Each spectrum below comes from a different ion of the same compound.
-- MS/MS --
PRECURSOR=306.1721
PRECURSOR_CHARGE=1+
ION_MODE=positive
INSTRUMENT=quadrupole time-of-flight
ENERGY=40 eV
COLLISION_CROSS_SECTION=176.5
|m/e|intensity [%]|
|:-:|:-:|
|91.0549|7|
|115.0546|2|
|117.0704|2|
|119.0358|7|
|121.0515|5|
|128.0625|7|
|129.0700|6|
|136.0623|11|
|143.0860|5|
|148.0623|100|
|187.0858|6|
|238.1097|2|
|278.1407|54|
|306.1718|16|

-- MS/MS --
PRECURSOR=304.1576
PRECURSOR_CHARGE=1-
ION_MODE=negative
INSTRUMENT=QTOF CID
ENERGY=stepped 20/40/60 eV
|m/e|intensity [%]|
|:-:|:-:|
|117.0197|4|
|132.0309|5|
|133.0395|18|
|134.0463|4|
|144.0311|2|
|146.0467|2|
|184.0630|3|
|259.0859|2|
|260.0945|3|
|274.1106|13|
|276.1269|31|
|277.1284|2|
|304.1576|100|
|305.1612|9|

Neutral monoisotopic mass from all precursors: 305.1648 from 306.1721 as [M+H]+; 305.1649 from 304.1576 as [M-H]-.
1. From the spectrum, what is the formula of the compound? C18H19N5
2. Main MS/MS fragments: from the [M-H]- precursor, 276.1269 C16H14N5-; 274.1106 C16H12N5-; 133.0395 C5H3N5-; 132.0309 C5H2N5-; 117.0197 C5HN4-
3. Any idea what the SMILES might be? c1ccc(C2CN(c3ncnc4nc[nH]c34)CC23CCC3)cc1
